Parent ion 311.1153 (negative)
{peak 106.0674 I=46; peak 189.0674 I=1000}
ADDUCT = [M-H]-
NEUTRAL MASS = 312.1222
FORMULA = C16H16N4O3
FRAGMENTS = 106.0674 C7H8N-
GROUPS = amide; nitrile; benzene ring; pyrimidine
SMILES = CCn1cc(C#N)c(=O)n(CC(=O)Nc2ccc(C)cc2)c1=O
INSTRUMENT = Bruker timsTOF Pro 2
COLLISION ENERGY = 40 eV
CCS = 183.6
